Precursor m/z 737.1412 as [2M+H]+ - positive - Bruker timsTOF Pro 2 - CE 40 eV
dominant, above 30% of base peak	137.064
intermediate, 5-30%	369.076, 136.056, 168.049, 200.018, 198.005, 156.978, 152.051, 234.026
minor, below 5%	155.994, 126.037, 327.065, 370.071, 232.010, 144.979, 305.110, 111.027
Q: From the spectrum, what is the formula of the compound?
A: C16H17FN2O3S2
Q: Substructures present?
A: amide; aniline nitrogen; sulfonamide; benzene ring; thiophene; aryl fluoride
Q: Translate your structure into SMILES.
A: CC(=O)NCCc1ccc(S(=O)(=O)N2CCc3cc(F)ccc32)s1
